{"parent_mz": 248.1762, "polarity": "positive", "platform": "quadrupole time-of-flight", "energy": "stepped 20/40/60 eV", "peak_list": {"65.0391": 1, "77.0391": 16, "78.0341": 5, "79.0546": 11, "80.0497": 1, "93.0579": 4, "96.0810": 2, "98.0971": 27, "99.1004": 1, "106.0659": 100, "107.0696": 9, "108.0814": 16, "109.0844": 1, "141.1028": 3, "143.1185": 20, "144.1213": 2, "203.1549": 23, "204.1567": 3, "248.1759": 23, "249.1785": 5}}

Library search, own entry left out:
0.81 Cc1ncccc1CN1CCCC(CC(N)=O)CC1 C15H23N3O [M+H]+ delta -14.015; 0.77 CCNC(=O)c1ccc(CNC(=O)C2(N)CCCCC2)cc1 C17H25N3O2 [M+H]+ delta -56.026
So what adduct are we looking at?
[M+H]+
Identify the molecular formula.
C14H21N3O
Any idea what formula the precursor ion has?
C14H22N3O+
Molecular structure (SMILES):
Cc1ncccc1CN1CCCCC1(C)C(N)=O
